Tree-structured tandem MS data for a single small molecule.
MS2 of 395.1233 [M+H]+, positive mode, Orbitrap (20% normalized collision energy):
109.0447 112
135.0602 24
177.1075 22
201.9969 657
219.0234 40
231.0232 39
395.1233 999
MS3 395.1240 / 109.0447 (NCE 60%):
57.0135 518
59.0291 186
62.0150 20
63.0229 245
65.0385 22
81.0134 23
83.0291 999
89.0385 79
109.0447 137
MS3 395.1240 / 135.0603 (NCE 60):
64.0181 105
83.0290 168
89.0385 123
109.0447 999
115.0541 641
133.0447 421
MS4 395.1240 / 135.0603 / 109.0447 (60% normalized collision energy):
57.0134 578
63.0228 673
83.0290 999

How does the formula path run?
C19H21F2N2O3S+, minus C12H15FN2O3S gives C7H6F+
C19H21F2N2O3S+, minus C10H13FN2O3S gives C9H8F+, minus C2H2 gives C7H6F+
Formula: C19H20F2N2O3S
Smiles: NS(=O)(=O)c1cc(C(=O)N2CCCCC2Cc2ccc(F)cc2)ccc1F
